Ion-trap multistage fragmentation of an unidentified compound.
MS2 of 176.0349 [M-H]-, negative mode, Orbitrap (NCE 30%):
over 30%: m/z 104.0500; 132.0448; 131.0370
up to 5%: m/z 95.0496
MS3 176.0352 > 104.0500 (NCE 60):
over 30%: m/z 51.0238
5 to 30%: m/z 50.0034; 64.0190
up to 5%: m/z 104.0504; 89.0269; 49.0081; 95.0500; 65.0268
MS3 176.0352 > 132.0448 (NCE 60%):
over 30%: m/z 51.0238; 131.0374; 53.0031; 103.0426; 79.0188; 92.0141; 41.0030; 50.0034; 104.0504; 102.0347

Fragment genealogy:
C9H6NO3- -(C2O3)-> C7H6N-
C9H6NO3- -(CO2)-> C8H6NO-
1. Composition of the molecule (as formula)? C9H7NO3
2. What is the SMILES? O=C(O)c1ccc(-c2ccco2)[nH]1
